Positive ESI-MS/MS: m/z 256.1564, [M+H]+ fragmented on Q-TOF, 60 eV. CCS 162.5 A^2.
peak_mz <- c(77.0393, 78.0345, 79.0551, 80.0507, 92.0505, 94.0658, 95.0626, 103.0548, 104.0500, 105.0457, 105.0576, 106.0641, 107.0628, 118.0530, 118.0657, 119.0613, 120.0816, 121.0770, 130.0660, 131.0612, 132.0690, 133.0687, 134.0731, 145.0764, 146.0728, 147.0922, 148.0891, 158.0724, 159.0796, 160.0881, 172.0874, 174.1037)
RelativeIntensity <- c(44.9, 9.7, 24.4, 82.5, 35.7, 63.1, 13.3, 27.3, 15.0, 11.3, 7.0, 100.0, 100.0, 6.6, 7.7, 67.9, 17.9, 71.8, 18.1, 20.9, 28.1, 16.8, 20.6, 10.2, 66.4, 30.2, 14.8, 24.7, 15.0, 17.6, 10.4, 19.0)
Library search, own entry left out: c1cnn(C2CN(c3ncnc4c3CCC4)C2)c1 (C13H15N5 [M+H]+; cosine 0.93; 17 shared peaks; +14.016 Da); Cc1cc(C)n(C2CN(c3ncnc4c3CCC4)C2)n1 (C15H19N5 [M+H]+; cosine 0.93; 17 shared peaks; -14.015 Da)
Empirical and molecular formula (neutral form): C14H17N5
Total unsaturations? 9
Please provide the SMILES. C1CCc2ncnc(N3CC(n4cc(C)cn4)C3)c21
